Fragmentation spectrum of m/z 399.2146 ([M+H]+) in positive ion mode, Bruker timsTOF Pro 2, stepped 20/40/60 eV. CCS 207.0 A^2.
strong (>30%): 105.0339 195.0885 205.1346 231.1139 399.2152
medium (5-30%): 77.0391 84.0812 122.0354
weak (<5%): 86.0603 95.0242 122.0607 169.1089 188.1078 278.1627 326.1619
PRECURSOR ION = C20H27N6O3+
FRAGMENTS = 231.1139 C13H15N2O2+; 205.1346 C12H17N2O+; 195.0885 C8H11N4O2+; 122.0607 C7H8NO+; 122.0354 C5H4N3O+; 105.0339 C7H5O+; 84.0812 C5H10N+; 77.0391 C6H5+
FORMULA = C20H26N6O3
SMILES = CN(C)C(=O)Cn1cc(NC(=O)N2CCC(NC(=O)c3ccccc3)CC2)cn1
